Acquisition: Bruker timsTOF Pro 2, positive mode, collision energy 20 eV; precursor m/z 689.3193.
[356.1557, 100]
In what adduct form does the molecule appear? [2M+Na]+. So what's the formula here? C18H21F2N3O.
